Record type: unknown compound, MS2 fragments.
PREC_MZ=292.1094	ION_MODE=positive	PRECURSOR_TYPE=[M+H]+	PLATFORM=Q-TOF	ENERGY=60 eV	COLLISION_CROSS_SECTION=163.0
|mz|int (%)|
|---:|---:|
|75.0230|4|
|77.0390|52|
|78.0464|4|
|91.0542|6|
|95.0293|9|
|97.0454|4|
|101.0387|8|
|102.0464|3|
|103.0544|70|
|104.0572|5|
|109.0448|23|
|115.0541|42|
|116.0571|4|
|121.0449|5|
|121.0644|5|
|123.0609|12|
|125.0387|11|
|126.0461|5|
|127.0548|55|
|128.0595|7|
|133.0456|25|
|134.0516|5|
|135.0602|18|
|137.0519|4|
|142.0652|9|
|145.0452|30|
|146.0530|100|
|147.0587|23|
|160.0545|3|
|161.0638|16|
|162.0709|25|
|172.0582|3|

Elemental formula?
C14H14FN3O3
Deduced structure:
Cc1nc(C(=O)N2CC(O)CC2c2cccc(F)c2)no1
